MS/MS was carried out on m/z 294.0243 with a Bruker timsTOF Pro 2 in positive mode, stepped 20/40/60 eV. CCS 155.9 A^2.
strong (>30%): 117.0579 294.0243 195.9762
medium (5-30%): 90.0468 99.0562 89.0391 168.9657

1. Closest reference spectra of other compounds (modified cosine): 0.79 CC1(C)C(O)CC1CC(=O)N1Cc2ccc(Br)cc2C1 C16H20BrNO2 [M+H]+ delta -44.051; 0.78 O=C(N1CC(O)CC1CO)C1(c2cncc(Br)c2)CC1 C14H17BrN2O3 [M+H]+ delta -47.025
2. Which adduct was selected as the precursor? [M+H-H2O]+
3. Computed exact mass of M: 311.0269
4. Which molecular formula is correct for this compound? C12H14BrN3O2
5. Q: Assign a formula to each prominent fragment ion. 195.9762 C8H7BrN+, 117.0579 C8H7N+, 99.0562 C4H7N2O+, 90.0468 C7H6+, 89.0391 C7H5+
6. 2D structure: c1cc(CO)c(NCc2nnc(CC)o2)cc1Br
